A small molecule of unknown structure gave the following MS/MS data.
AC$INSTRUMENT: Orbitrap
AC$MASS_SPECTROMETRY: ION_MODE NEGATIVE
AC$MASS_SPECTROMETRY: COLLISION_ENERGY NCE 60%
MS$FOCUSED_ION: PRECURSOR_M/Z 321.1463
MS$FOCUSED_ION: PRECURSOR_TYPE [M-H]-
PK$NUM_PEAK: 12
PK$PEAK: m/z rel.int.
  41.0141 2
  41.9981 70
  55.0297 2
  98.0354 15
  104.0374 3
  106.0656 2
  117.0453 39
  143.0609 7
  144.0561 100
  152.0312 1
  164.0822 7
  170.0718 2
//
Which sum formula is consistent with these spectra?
C17H18N6O
Identify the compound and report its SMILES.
[nH]1nc(C2C(C3CC3)CCN2c2ncnc3ccccc23)[nH]c1=O
